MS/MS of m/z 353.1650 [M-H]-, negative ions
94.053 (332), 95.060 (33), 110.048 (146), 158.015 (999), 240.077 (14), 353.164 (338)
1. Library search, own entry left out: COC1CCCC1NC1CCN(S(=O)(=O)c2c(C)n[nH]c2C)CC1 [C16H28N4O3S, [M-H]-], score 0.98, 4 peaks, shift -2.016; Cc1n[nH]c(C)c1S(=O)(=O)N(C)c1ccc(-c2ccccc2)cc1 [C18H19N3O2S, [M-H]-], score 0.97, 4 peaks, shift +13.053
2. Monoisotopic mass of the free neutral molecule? 354.1726
3. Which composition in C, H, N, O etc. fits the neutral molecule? C16H26N4O3S
4. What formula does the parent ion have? C16H25N4O3S-
5. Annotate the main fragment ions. 158.015 C5H6N2O2S-, 95.060 C5H7N2-
6. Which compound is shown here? 1-[(3,5-dimethyl-1H-pyrazol-4-yl)sulfonyl]-3-(2-ethylazetidine-1-carbonyl)piperidine
7. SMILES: CCC1CCN1C(=O)C1CCCN(S(=O)(=O)c2c(C)n[nH]c2C)C1
8. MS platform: Bruker timsTOF Pro 2
9. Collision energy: 40 eV
10. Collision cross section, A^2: 200.7
